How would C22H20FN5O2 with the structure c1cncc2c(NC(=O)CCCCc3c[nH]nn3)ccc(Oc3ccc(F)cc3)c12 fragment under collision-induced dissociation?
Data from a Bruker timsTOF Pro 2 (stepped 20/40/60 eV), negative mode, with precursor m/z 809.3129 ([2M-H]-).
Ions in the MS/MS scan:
404.153  100% C22H19FN5O2-
150.071  3%
150.067  11% C7H8N3O-
Collision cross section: 276.8
